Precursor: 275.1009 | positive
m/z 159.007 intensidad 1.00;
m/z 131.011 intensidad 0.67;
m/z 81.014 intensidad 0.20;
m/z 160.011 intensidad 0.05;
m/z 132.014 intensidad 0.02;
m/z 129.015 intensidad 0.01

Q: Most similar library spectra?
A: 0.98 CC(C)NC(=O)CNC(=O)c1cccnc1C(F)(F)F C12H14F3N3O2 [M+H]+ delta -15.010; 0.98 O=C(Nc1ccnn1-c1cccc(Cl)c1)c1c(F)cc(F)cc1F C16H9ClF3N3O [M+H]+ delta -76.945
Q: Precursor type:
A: [M+H]+
Q: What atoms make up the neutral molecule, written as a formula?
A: C12H13F3N2O2
Q: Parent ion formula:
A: C12H14F3N2O2+
Q: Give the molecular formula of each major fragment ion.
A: 159.007 C7H2F3O+, 131.011 C6H2F3+
Q: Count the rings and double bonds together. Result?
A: 6
Q: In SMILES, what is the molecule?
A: C(=O)(c1c(F)cc(F)cc1F)N1CCOC(CN)C1
Q: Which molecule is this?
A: 1-[4-(2,4,6-trifluorobenzoyl)morpholin-2-yl]methanamine
Q: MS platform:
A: Bruker timsTOF Pro 2
Q: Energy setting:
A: 60 eV
Q: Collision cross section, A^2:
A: 155.1
